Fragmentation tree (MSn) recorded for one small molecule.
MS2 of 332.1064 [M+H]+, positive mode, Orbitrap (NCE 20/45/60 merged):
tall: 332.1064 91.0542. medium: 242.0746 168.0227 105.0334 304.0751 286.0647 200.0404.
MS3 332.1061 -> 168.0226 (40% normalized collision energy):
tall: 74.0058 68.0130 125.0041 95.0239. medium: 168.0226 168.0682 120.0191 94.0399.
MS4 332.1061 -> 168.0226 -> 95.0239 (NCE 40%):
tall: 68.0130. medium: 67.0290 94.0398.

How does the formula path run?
C16H18N3O3S+ -(C10H12O2)-> C6H6N3OS+
Formula: C16H17N3O3S
Smiles: CCOC(=O)c1cnc(SC)nc1NCC(=O)c1ccccc1
